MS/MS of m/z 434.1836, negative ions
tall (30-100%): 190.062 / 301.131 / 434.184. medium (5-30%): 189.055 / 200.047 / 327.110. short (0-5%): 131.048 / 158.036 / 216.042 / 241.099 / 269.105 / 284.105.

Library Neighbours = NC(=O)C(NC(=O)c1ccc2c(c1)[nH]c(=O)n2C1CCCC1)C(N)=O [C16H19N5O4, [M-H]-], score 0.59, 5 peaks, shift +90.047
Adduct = [M-H]-
Candidate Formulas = C23H25N5O4 (+0.5 ppm), C16H31ClN7O3P (-1.3 ppm), C26H27ClFN3 (+7.2 ppm), C18H37Cl2FNO3P (+8.4 ppm), C24H31F2NS2 (+9.8 ppm); 145 CHNOPSFCl formulas within 10 ppm
Formula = C23H25N5O4
Smiles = COC(=O)c1n[nH]c2ccc(NC(=O)C3(NC(=O)NCc4ccccc4)CCCC3)cc12
Instrument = Bruker timsTOF Pro 2
Collision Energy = stepped 20/40/60 eV
Ccs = 212.0
